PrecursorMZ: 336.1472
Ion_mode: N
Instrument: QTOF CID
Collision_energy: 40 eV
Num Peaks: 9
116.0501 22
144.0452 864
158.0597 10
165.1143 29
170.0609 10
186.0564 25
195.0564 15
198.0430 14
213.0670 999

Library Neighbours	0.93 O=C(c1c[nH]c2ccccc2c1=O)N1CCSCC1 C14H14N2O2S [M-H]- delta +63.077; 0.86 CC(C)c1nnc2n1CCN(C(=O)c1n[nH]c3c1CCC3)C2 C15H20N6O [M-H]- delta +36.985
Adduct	[M-H]-
Formula	C18H19N5O2
Smiles	CC(C)c1nnc2n1CCN(C(=O)c1cc3ccccc3[nH]c1=O)C2
Name	3-[3-(propan-2-yl)-5H,6H,7H,8H-[1,2,4]triazolo[4,3-a]pyrazine-7-carbonyl]-1,2-dihydroquinolin-2-one
